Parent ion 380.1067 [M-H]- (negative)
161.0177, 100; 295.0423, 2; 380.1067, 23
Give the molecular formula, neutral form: C20H19N3O3S
Resolved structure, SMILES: O=C(Nc1ccc(OCC2CCCO2)cc1)c1cnc(-c2ccncc2)s1
Instrument: Bruker timsTOF Pro 2
Energy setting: 20 eV
Collision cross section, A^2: 203.8
